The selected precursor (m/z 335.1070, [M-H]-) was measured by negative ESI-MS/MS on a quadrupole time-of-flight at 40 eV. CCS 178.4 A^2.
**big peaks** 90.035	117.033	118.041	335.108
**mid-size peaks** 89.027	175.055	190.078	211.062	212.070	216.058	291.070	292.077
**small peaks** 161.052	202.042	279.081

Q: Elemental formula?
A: C17H13FN6O
Q: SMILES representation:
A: Cn1cnc(-c2ccc(F)cc2)c1NC(=O)c1cccc2nn[nH]c12
